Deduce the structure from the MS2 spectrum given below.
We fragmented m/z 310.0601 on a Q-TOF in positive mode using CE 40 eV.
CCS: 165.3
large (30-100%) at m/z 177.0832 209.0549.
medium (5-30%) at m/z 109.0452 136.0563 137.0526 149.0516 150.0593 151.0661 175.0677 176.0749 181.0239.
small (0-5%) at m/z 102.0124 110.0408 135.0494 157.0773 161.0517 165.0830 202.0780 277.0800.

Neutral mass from [M+H]+: 310.0601 - 1.0073 = 309.0528 Da.
The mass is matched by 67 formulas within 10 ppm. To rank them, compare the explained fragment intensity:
C12H12FN5S2 +3.3 ppm, 100%
C10H14F2N3O2PS +5.1 ppm, 100%
C8H9F2N5O6 +2.4 ppm, 99%
NOTE: C12H12FN5S2 and C10H14F2N3O2PS tie on coverage -> reporting C12H12FN5S2 (+3.3 ppm, RDBE 9)
Given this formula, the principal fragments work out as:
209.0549 C10H10FN2S+, loss of C2H3N3S
177.0832 C10H10FN2+, loss of C2H3N3S2
175.0677 C10H8FN2+, loss of C2H5N3S2
150.0593 C8H7FN2+, loss of C4H6N3S2
149.0516 C8H6FN2+, loss of C4H7N3S2
Here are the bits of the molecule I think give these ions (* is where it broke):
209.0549 *SCc1nc2c(F)cccc2n1CC
177.0832 *Cc1nc2c(F)cccc2n1CC
175.0677 *Cc1nc2c(F)cccc2n1CC
The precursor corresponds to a C12H12FN5S2 species with structure CCn1c(CSc2nnc(N)s2)nc2c(F)cccc21.
